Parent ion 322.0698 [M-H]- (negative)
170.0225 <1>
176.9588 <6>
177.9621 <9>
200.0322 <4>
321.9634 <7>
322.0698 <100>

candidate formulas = C16H12F3NO3 (+0.5 ppm), C11H18FN3O3S2 (-0.9 ppm), C11H16ClF2N5S (-3.8 ppm); 39 CHNOPSFCl formulas within 5 ppm
formula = C16H12F3NO3
smiles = O=C(NCc1cccc(C(F)(F)F)c1)c1ccc2c(c1)OCO2
instrument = Orbitrap ID-X
collision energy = NCE 20%
